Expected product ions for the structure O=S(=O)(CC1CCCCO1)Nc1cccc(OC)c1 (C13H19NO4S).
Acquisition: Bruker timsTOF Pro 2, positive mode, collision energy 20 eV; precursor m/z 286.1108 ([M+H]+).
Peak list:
286.1113   5, 222.1491   11, 186.0223   17, 170.0271   5, 163.0426   5, 138.0554   5, 136.0762   7, 123.0685   100, 122.0605   5, 94.0657   4, 81.0706   11
